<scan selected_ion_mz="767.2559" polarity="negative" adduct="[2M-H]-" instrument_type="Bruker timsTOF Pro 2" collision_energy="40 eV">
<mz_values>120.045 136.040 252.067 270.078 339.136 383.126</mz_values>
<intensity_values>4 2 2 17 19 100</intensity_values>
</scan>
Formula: C20H20N2O6
Precursor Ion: C40H39N4O12-
Name: 4-{3-[(2-carbamoylphenoxy)methyl]benzoyl}morpholine-3-carboxylic acid
Smiles: NC(=O)c1ccccc1OCc1cccc(C(=O)N2CCOCC2C(=O)O)c1
